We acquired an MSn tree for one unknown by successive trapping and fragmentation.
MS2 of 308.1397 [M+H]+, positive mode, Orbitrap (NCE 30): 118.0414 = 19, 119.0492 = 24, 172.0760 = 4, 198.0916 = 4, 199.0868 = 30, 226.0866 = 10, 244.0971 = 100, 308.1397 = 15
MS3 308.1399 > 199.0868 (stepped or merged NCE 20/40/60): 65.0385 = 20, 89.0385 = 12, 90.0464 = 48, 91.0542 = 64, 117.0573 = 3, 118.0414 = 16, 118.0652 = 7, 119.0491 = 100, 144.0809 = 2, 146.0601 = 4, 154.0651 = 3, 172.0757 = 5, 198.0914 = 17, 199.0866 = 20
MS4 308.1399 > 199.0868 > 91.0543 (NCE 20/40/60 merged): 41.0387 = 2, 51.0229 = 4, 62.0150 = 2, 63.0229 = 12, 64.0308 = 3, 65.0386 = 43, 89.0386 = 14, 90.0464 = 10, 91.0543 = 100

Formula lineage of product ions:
C18H18N3O2+ -(C6H7NO)-> C12H11N2O+ -(C5H4N2O)-> C7H7+
Formula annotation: C18H17N3O2
Inferred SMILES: Cc1ccc(OCc2cccc(C(=O)N3CC(C#N)C3)c2)cn1
